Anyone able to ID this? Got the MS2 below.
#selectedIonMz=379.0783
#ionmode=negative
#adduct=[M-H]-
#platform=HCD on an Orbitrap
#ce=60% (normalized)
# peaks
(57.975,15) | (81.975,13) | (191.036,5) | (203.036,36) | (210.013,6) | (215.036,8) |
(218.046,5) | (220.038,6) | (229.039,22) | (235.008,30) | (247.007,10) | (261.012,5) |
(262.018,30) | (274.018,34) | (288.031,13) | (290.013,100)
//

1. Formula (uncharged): C18H13FN6OS
2. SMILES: C1COCCN1c1sc(-c2ncn[nH]2)c(-c2ccc(C#N)cc2F)c1C#N
